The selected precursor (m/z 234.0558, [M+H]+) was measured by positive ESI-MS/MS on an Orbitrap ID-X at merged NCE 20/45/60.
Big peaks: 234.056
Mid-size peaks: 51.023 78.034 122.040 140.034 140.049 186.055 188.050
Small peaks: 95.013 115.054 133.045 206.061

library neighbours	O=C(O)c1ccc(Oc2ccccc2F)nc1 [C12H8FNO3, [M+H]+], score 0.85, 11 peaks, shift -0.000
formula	C12H8FNO3
smiles	c1cc(C(=O)O)cn(-c2ccccc2F)c1=O
